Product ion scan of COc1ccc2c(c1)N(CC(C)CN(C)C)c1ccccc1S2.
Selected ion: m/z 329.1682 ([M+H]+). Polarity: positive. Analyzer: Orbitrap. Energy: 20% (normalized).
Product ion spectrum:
TALL, 30-100% at m/z 58.065 [C3H8N+] 100.112 [C6H14N+] 329.169 [C19H25N2OS+].
MEDIUM, 5-30% at m/z 242.064 [C14H12NOS+].
SHORT, 0-5% at m/z 284.111 [C17H18NOS+].
